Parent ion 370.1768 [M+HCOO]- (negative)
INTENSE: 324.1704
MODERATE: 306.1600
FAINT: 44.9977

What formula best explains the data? C19H23N3O2. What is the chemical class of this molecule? Benzene and substituted derivatives / Anilides. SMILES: Nc1ccccc1NC(=O)CCCCCC(=O)Nc1ccccc1. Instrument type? Orbitrap ID-X. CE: 15% (normalized).
